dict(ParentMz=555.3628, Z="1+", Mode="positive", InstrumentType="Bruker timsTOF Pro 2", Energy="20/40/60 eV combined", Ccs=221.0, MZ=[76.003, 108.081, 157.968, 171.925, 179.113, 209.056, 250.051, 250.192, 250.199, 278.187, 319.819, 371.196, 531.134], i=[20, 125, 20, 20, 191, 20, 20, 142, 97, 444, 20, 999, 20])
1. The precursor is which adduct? [2M+H]+
2. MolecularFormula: C15H23N3O2
3. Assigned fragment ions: 278.187 C15H24N3O2+; 250.192 C14H24N3O+; 108.081 C7H10N+
4. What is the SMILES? CCCc1[nH]ccc1C(=O)N1CCNC(=O)C1C(C)C
